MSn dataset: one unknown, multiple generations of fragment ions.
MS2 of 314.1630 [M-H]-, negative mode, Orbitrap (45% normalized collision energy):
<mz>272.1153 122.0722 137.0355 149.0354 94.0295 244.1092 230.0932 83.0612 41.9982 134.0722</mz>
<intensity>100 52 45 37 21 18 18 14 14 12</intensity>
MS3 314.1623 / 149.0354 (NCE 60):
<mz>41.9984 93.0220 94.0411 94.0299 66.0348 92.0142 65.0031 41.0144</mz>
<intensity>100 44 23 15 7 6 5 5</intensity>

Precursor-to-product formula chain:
C16H20N5O2-, minus C9H15N3 gives C7H5N2O2-
FORMULA	C16H21N5O2
SMILES	CC(C)n1cnnc1C1CCN(C(=O)c2cncc(O)c2)CC1
